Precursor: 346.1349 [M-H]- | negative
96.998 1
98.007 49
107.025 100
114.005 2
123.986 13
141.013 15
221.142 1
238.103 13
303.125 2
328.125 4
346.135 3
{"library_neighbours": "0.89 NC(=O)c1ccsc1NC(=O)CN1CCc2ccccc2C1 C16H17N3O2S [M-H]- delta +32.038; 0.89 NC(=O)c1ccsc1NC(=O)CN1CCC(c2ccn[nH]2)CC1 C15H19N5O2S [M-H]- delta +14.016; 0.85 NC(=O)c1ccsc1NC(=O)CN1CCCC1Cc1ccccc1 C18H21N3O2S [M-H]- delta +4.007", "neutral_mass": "347.1416", "formula": "C16H21N5O2S", "fragments": "328.125 C16H18N5OS-; 238.103 C11H16N3OS-; 141.013 C5H5N2OS-; 123.986 C5H2NOS-; 98.007 C4H4NS-", "groups": "amide; tertiary amine; piperidine; thiophene; pyrazole", "smiles": "Cn1cc(C2CCN(CC(=O)Nc3sccc3C(N)=O)CC2)cn1", "name": "2-{2-[4-(1-methyl-1H-pyrazol-4-yl)piperidin-1-yl]acetamido}thiophene-3-carboxamide", "instrument": "Bruker timsTOF Pro 2", "collision_energy": "40 eV", "ccs": "180.5"}
